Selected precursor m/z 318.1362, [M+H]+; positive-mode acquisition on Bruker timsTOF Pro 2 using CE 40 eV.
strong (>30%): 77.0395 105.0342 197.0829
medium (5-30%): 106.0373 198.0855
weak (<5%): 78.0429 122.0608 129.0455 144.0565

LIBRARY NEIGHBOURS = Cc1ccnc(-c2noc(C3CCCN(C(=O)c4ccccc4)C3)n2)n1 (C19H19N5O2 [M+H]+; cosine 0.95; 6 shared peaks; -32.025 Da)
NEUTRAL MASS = 317.1277
CANDIDATE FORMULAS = C12H25F2NO2S2 (-1.7 ppm), C10H19F4N5S (-2.5 ppm), C18H15N5O (+4.0 ppm); 39 CHNOPSFCl formulas within 10 ppm
FORMULA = C18H15N5O
FRAGMENTS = 197.0829 C11H9N4+, 105.0342 C7H5O+, 77.0395 C6H5+
SMILES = CC(NC(=O)c1ccccc1)c1nc2c3ccccc3ncn2n1
NAME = N-(1-{[1,2,4]triazolo[1,5-c]quinazolin-2-yl}ethyl)benzamide
